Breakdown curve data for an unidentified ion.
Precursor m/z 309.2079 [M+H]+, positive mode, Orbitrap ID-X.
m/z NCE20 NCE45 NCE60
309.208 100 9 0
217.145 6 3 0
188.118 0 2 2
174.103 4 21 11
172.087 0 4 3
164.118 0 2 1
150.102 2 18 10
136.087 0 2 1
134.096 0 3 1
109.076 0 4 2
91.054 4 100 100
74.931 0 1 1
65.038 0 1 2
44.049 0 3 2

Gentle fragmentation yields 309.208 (C19H25N4+) as the main ion, while stronger fragmentation makes 91.054 (C7H7+) the main ion.
1. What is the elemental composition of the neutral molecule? C19H24N4
2. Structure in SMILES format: Cc1cc(C)nc(N2CC3CN(Cc4ccccc4)CC3C2)n1
